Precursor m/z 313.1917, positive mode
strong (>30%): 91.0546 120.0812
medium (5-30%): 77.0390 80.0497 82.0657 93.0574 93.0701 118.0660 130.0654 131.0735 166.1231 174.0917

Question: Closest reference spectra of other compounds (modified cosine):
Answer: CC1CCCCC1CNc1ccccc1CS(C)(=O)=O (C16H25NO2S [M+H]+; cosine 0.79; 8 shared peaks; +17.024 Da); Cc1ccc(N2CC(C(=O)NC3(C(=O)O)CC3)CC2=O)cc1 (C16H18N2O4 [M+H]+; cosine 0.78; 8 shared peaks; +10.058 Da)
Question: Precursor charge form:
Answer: [M+H]+
Question: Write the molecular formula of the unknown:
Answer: C19H24N2O2
Question: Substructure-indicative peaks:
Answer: 77.0390 = phenyl
Question: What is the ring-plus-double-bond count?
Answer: 9
Question: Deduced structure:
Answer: Cc1ccc(N2CCC(N3CC4C5CCC(O5)C4C3)C2=O)cc1
Question: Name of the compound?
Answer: 1-(4-methylphenyl)-3-{10-oxa-4-azatricyclo[5.2.1.0,2,6]decan-4-yl}pyrrolidin-2-one
Question: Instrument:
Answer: Bruker timsTOF Pro 2
Question: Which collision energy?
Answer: 60 eV
Question: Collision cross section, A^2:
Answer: 178.1
